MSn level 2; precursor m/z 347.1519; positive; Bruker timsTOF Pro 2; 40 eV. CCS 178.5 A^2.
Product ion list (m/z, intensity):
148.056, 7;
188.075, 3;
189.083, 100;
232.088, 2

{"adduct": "[M+H]+", "precursor_ion": "C17H20FN4O3+", "fragments": "189.083 C11H10FN2+, 188.075 C11H9FN2+", "formula": "C17H19FN4O3", "smiles": "C1(NC(=O)NC(c2ccccc2F)c2nccn2C)CC(C(=O)O)C1"}
